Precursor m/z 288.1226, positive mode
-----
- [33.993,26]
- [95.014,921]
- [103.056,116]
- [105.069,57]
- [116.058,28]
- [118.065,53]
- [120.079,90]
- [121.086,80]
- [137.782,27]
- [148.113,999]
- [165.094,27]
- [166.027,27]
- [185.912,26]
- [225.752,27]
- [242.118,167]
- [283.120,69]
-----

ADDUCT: [M+H]+
FORMULA: C16H17NO4
FRAGMENTS: 242.118 C15H16NO2+, 148.113 C10H14N+, 120.079 C8H10N+, 118.065 C8H8N+, 105.069 C8H9+, 103.056 C8H7+, 95.014 C5H3O2+
NEUTRAL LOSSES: CH2O2 (formic acid (or H2O + CO)) to 242.118
SMILES: c1ccccc1CC(C(=O)O)N(CC)C(=O)c1ccoc1
INSTRUMENT: Bruker timsTOF Pro 2
COLLISION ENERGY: 20/40/60 eV combined
CCS: 234.7
